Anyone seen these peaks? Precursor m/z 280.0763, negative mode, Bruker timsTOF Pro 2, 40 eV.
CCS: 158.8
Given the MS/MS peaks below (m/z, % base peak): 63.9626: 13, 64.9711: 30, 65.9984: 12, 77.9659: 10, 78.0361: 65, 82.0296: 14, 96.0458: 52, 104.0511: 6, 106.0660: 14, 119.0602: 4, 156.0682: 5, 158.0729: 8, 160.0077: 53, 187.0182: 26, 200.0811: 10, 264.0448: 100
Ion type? [M-H]-. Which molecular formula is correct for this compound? C12H15N3O3S. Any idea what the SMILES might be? Cc1noc(C)c1S(=O)(=O)NC(C)c1ccncc1.
